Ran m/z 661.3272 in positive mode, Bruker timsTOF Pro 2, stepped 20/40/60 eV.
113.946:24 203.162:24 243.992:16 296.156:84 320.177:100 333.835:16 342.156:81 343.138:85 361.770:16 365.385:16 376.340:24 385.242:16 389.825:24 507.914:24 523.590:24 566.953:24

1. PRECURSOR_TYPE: [2M+Na]+
2. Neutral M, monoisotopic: 319.1696
3. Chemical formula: C17H22FN3O2
4. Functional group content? amide, benzene ring, pyrazole, aryl fluoride
5. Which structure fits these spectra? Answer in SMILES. c1(NC(=O)c2cc(C)n(C(C)(C)C)n2)cc(F)ccc1OCC
